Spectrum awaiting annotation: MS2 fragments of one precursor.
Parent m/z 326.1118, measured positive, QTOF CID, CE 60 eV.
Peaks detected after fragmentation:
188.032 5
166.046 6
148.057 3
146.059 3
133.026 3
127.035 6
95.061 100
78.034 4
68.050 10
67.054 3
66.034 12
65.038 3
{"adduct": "[M+H]+", "neutral_mass": "325.1038", "precursor_ion": "C15H15F3N3O2+", "fragments": "188.032 C8H5F3NO+, 166.046 C9H6F2N+, 127.035 C7H5F2+, 95.061 C5H7N2+, 78.034 C5H4N+, 68.050 C4H6N+, 66.034 C4H4N+", "formula": "C15H14F3N3O2", "rdbe": "9", "groups": "amide, benzene ring, pyrazole, trifluoromethyl", "smiles": "Cc1ccn(CC(=O)N2CCOc3c2cccc3C(F)(F)F)n1"}
